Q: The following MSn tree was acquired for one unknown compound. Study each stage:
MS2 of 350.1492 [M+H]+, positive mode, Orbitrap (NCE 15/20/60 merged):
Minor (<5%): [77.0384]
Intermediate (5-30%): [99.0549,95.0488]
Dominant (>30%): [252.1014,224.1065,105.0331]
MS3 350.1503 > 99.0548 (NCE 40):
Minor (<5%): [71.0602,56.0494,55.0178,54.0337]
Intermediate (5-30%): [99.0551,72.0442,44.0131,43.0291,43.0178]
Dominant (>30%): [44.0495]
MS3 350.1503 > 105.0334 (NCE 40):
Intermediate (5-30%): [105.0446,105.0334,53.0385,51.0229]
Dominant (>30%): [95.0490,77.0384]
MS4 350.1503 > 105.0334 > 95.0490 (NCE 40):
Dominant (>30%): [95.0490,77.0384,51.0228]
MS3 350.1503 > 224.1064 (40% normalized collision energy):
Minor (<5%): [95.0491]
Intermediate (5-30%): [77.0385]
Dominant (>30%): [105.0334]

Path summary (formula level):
C20H20N3O3+ -(C16H13NO2)-> C4H7N2O+
C20H20N3O3+ -(C13H15N3O2)-> C7H5O+
C20H20N3O3+ -(C5H6N2O2)-> C15H14NO+
Write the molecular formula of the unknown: C20H19N3O3
Structure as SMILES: Cc1cc(NC(=O)C(Cc2ccccc2)NC(=O)c2ccccc2)no1
